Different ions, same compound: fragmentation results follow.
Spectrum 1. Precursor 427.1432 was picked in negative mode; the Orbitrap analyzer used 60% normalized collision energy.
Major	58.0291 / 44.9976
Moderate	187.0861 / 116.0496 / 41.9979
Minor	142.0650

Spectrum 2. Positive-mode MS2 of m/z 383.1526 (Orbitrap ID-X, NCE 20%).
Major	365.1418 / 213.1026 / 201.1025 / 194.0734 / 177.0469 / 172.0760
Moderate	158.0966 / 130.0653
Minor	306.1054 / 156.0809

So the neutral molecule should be 382.1450 from 427.1432 as [M+HCOO]-; 382.1453 from 383.1526 as [M+H]+.
formula: C22H23ClN2O2
fragments: from the [M+HCOO]- precursor, 41.9979 CNO-
smiles: O=C(CCc1c[nH]c2ccccc12)N1CCC(O)(c2ccc(Cl)cc2)CC1
